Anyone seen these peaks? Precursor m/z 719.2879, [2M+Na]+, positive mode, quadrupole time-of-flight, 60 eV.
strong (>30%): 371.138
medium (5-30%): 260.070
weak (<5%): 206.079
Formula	C18H21FN2O4
Precursor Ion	C36H42F2N4NaO8+
Fragments	371.138 C18H21FN2NaO4+; 206.079 C9H13NNaO3+
Smiles	O=C(O)C1CCCN(C(=O)CCN2C(=O)CCc3cc(F)ccc32)C1
